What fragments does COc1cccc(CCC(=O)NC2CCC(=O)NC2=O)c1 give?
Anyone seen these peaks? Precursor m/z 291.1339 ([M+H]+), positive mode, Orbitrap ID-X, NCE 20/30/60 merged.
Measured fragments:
163.0752|1.000[C10H11O2+] 135.0802|0.708[C9H11O+] 121.0646|0.432[C8H9O+] 105.0696|0.373[C8H9+] 129.0656|0.204[C5H9N2O2+] 84.0441|0.154[C4H6NO+] 79.0539|0.126[C6H7+] 91.0539|0.109[C7H7+] 103.0540|0.109[C8H7+] 180.1018|0.094[C10H14NO2+] 120.0568|0.062[C8H8O+]
